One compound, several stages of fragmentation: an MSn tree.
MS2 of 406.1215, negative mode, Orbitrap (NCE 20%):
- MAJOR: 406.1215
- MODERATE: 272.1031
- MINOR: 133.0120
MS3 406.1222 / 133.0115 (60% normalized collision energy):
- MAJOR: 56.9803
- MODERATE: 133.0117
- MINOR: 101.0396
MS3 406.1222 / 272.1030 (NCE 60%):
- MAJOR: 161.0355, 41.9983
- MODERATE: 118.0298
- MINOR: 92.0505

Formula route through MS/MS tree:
C22H20N3O3S-, minus C14H15N3O3 gives C8H5S-
C22H20N3O3S-, minus C8H6S gives C14H14N3O3-
Which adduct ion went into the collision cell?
[M-H]-
Deduce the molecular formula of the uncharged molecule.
C22H21N3O3S
Compound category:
Organoheterocyclic compounds > Benzothiophenes > 1-benzothiophenes
Any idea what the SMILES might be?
O=C(Nc1ccccc1C(=O)NC1CCCCNC1=O)c1cc2ccccc2s1
Compound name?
ANA-12
